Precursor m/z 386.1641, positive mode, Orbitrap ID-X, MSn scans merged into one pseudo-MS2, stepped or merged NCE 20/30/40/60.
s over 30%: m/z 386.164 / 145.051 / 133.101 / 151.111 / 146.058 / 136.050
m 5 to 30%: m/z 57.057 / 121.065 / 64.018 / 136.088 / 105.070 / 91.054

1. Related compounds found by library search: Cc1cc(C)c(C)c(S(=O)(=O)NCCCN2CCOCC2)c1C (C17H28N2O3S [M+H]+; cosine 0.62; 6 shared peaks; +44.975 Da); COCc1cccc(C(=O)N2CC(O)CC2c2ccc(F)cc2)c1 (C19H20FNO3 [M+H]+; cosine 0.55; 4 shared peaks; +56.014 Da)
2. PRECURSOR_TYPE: [M+H]+
3. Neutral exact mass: 385.1572
4. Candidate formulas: C16H27ClF3N3S (+0.5 ppm), C19H23N5O2S (-1.1 ppm), C19H20F5N3 (-2.4 ppm), C16H29F2NO3S2 (+2.9 ppm); 41 CHNOPSFCl formulas within 5 ppm
5. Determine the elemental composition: C19H23N5O2S
6. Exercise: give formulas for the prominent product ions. 146.058 C7H6N4+; 145.051 C7H5N4+; 133.101 C10H13+; 64.018 C4H2N+; 57.057 C3H7N+
7. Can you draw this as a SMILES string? Cc1cc(C)c(C)c(S(=O)(=O)N(C)C2CN(c3nccnc3C#N)C2)c1C
